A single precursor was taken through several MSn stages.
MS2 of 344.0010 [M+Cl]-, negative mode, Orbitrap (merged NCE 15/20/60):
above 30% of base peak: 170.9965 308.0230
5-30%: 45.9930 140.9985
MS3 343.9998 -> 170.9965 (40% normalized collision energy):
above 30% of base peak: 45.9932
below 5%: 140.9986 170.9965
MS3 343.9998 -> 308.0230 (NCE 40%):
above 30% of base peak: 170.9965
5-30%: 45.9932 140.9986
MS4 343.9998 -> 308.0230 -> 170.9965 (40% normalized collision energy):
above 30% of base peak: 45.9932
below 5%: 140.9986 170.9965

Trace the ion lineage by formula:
C13H9Cl2FN3O3- -(C7H5ClFNO)-> C6H4ClN2O2-
C13H9Cl2FN3O3- -(ClH)-> C13H8ClFN3O3- -(C7H4FNO)-> C6H4ClN2O2-
Molecular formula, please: C13H9ClFN3O3
Name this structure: DTHIB
Please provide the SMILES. N(C(=O)Nc1ccc(Cl)c([N+](=O)[O-])c1)c1ccc(F)cc1
